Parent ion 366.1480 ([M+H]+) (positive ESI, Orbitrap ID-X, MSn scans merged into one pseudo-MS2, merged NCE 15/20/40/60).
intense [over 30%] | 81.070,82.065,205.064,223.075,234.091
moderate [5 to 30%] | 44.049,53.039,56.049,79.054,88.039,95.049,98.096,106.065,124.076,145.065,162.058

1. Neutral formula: C17H23N3O4S
2. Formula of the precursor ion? C17H24N3O4S+
3. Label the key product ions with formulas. 234.091 C8H16N3O3S+; 205.064 C7H13N2O3S+; 145.065 C10H9O+; 124.076 C7H10NO+; 98.096 C6H12N+; 82.065 C5H8N+; 81.070 C6H9+; 79.054 C6H7+
4. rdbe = 8
5. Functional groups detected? sulfonamide; urea; benzene ring; piperidine; furan
6. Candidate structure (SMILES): c12ccccc1c(CNC(=O)N1CCC(CS(N)(=O)=O)CC1)c(C)o2
